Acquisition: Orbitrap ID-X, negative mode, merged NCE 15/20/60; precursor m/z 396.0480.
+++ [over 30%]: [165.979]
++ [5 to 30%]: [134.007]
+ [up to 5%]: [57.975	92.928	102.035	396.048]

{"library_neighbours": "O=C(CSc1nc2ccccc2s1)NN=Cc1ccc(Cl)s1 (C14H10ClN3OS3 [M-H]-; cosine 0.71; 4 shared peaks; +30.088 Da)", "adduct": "[M-H]-", "formula": "C19H15N3O3S2", "fragments": "165.979 C7H4NS2-; 134.007 C7H4NS-", "groups": "amide, phenol, methoxy, nitrile, thioether, benzene ring, thiazole", "name": "Tyrphostin AG 825", "smiles": "COc1cc(C=C(C#N)C(N)=O)cc(CSc2nc3ccccc3s2)c1O"}
